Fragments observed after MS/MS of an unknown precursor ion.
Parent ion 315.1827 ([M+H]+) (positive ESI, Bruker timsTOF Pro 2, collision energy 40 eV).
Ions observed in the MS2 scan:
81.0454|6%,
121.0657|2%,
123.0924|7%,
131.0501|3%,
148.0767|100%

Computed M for [M+H]+: 315.1827 - 1.0073 = 314.1754
Filtering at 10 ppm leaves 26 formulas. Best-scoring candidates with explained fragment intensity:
C10H22N10S +1.5 ppm, 100%
C17H22N4O2 +3.7 ppm, 100%
C12H23ClN8 +6.4 ppm, 100%
The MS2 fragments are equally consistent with C17H22N4O2 and with C10H22N10S; C17H22N4O2 is the formula (+3.7 ppm, RDBE 9).
How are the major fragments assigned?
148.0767 C9H10NO+, loss of C8H13N3O
123.0924 C7H11N2+, loss of C10H12N2O2
81.0454 C4H5N2+, loss of C13H18N2O2
Rough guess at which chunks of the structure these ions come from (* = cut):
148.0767 *C1NCCOc2ccccc21
123.0924 *Cc1ccn(C(C)C)n1
81.0454 *Cc1ccn(*)n1
All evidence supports C17H22N4O2 with the connectivity C1CNC(C(=O)NCc2ccn(C(C)C)n2)c2ccccc2O1.
